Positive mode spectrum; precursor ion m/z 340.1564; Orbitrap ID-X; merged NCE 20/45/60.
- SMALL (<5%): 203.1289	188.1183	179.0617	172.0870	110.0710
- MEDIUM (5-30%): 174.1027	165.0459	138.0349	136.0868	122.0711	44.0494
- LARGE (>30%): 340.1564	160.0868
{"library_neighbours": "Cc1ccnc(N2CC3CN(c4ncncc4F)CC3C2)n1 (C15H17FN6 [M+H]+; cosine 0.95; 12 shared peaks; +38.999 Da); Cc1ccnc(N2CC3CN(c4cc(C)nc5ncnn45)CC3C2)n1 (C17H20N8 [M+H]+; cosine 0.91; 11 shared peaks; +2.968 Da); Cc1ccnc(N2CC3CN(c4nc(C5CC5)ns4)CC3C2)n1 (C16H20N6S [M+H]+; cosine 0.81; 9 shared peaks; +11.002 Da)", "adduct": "[M+H]+", "neutral_mass": "339.1495", "candidate_formulas": "C14H23F2NO6 (-0.6 ppm), C18H18FN5O (-1.2 ppm), C12H26ClN5O2S (-1.3 ppm); 20 CHNOPSFCl formulas within 5 ppm", "formula": "C18H18FN5O", "fragments": "160.0868 C9H10N3+; 138.0349 C7H5FNO+; 136.0868 C7H10N3+", "smiles": "Cc1ccnc(N2CC3CN(c4nc5ccc(F)cc5o4)CC3C2)n1", "name": "6-fluoro-2-[5-(4-methylpyrimidin-2-yl)-octahydropyrrolo[3,4-c]pyrrol-2-yl]-1,3-benzoxazole"}
